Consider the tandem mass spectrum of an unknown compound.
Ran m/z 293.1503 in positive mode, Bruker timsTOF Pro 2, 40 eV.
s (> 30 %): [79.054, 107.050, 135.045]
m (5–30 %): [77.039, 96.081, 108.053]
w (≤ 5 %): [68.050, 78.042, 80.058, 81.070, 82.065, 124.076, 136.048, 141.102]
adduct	[M+H]+
formula	C15H20N2O4
smiles	NC(=O)CC1(O)CCCN(C(=O)c2ccoc2C2CC2)C1
